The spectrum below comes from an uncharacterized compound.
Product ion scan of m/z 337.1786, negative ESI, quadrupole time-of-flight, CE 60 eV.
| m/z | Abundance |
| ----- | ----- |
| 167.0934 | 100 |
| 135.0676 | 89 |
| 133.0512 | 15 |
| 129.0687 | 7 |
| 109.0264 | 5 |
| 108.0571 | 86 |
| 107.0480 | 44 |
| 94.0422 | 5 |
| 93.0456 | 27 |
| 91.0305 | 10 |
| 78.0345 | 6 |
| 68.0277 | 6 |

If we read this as [M-H]-, the neutral should be 337.1786 + 1.0073 = 338.1859 Da.
Within 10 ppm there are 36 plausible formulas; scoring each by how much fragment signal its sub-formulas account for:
C18H22N6O +1.1 ppm, 98%
C15H23FN6O2 -2.3 ppm, 98%
C16H27N4O2P -3.8 ppm, 98%
C17H27ClN4O -4.3 ppm, 98%
Rather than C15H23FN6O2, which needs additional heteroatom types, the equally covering C18H22N6O is selected (+1.1 ppm, RDBE 11).
Reading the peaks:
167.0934 C7H11N4O-, loss of C11H10N2
135.0676 C6H7N4-, loss of C12H14N2O
133.0512 C6H5N4-, loss of C12H16N2O
108.0571 C5H6N3-, loss of C13H15N3O
93.0456 C5H5N2-, loss of C13H16N4O
Rough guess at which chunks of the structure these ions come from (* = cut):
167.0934 *N1CC(OC)C(c2c[nH]nn2)C1
135.0676 *C1CN(*)CC1c1c[nH]nn1
133.0512 *C1CN(*)CC1c1c[nH]nn1
Correct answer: COC1CN(Cc2cn[nH]c2-c2cccc(C)c2)CC1c1c[nH]nn1 with formula C18H22N6O
